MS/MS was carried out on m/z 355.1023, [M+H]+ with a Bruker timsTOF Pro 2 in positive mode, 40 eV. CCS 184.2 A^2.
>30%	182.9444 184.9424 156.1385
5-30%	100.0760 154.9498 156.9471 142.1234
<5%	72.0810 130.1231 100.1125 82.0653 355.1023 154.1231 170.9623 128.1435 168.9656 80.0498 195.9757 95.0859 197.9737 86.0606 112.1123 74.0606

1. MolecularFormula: C16H23BrN2O2
2. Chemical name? 4-bromo-N-{[4-(2-methylpropyl)morpholin-2-yl]methyl}benzamide
3. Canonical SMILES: CC(C)CN1CCOC(CNC(=O)c2ccc(Br)cc2)C1
